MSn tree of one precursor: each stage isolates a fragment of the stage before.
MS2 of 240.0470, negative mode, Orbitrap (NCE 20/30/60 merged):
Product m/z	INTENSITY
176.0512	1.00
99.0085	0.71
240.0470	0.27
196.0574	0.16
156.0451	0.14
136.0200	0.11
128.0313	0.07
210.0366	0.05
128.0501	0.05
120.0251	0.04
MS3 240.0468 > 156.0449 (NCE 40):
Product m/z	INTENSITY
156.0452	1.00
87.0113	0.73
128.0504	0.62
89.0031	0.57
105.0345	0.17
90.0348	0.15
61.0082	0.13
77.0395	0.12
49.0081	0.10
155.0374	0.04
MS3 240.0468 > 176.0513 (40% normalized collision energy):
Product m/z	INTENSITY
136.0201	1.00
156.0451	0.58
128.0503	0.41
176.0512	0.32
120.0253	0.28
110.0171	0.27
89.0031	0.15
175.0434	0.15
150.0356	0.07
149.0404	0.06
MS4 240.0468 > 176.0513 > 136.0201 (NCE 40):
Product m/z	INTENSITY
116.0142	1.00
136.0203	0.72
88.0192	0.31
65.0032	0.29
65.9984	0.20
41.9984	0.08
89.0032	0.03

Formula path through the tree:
C11H8F2NO3- -(CH2F2O2)-> C10H6NO-
C11H8F2NO3- -(CHFO2)-> C10H7FNO- -(C3H4)-> C7H3FNO-
ADDUCT: [M-H]-
FORMULA: C11H9F2NO3
SMILES: O=C(O)C1CC(=O)N(c2ccc(F)cc2F)C1
